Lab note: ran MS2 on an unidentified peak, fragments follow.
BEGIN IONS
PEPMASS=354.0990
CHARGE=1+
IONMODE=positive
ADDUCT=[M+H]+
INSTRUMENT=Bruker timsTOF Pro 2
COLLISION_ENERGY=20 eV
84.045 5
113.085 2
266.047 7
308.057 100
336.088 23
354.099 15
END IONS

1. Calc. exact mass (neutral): 353.0909
2. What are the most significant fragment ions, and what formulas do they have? 336.088 C14H17F3NO3S+; 308.057 C12H13F3NO3S+; 266.047 C12H12NO4S+; 84.045 C4H6NO+
3. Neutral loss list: H2O (water) to 336.088
4. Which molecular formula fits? C14H18F3NO4S
5. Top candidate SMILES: Cc1ccc(S(=O)(=O)N2CCOCC2CCO)cc1C(F)(F)F
